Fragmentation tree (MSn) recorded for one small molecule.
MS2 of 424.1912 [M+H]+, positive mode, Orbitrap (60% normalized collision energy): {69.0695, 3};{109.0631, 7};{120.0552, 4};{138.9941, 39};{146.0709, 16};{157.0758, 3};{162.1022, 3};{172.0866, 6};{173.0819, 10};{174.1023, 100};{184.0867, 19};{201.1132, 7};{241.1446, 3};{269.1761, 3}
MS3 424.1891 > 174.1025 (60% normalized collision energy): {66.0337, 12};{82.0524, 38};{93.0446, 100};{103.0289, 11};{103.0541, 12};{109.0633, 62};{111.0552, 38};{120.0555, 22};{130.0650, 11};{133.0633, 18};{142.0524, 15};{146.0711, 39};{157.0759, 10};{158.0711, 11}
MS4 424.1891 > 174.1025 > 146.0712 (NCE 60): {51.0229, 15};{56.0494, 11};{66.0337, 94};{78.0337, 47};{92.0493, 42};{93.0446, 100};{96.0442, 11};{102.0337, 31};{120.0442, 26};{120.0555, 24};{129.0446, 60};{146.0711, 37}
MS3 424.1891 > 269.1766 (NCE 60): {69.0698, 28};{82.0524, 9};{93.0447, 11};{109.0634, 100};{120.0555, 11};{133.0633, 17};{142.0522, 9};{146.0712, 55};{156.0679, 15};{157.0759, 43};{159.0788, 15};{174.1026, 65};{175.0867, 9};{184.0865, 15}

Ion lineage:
C23H27ClN5O+ -(C13H15ClN2O)-> C10H12N3+ -(C2H4)-> C8H8N3+
C23H27ClN5O+ -(C7H6ClNO)-> C16H21N4+
Question: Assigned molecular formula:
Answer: C23H26ClN5O
Question: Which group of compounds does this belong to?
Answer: Organoheterocyclic compounds / Piperidines
Question: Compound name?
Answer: 1-(2-CHLOROBENZOYL)-N-CYCLOPENTYL-1'H-SPIRO[PIPERIDINE-4,2'-PYRIDO[2,3-B]PYRAZIN]-3'-AMINE
Question: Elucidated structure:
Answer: O=C(c1ccccc1Cl)N1CCC2(CC1)Nc1cccnc1N=C2NC1CCCC1
